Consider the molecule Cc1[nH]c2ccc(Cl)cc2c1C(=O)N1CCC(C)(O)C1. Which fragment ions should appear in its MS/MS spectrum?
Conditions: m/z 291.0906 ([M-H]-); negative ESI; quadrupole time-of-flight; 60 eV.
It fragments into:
80.0506|50 128.0505|112
153.0455|38 156.0460|35
162.0132|20 163.0194|377
164.0276|1000 189.0197|105
192.0218|28
